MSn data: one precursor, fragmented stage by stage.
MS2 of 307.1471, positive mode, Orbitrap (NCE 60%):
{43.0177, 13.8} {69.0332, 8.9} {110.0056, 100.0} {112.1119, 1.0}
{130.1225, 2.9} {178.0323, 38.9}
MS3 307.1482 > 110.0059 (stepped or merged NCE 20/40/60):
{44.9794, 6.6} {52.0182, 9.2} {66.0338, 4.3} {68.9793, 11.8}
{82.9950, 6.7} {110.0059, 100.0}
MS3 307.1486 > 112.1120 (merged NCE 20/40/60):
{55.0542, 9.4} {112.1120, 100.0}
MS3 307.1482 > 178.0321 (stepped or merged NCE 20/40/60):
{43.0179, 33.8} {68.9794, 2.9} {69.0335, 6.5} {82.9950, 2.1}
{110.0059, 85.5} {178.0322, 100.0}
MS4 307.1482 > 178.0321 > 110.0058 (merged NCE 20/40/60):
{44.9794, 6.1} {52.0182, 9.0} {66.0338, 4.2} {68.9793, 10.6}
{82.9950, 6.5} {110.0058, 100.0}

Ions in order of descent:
C16H23N2O2S+ -(C9H9NO2S)-> C7H14N+
C16H23N2O2S+ -(C7H15NO)-> C9H8NOS+
Adduct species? [M+H]+. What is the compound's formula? C16H22N2O2S. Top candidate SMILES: Cc1oc(-c2cccs2)nc1CN1CCCC(CCO)C1.
